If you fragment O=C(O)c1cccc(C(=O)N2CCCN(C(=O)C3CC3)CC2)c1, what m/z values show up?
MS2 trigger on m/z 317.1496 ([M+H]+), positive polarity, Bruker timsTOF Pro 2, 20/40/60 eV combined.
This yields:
big peaks (over 30%) at m/z 149.024 [C8H5O3+] 249.124 [C13H17N2O3+] 299.141 [C17H19N2O3+] 317.150 [C17H21N2O4+].
mid-size peaks (5 to 30%) at m/z 121.029 [C7H5O2+] 133.029 [C8H5O2+] 206.082 [C11H12NO3+].
